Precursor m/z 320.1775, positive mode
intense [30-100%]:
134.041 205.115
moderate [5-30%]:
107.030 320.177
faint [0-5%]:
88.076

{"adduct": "[M+H]+", "candidate_formulas": "C12H25F4N3S (-1.0 ppm), C17H22FN3O2 (+1.9 ppm), C10H19F2N9O (+6.8 ppm); 21 CHNOPSFCl formulas within 10 ppm", "formula": "C17H22FN3O2", "precursor_ion": "C17H23FN3O2+", "fragments": "205.115 C12H14FN2+, 134.041 C8H5FN+, 107.030 C7H4F+", "smiles": "CC(C)C(NCc1cc(C#N)ccc1F)C(=O)N1CCOCC1", "instrument": "Bruker timsTOF Pro 2", "collision_energy": "20/40/60 eV combined", "ccs": "178.1"}
